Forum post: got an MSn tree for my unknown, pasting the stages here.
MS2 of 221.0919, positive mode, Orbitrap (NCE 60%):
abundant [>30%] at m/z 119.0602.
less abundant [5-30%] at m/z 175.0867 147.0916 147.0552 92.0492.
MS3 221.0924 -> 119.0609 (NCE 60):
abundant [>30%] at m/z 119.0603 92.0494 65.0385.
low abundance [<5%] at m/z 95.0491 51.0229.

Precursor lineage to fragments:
C11H13N2O3+ -(C4H6O3)-> C7H7N2+
1. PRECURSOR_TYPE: [M+H]+
2. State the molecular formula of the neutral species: C11H12N2O3
3. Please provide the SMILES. CCn1c(=O)n(CC(=O)O)c2ccccc21
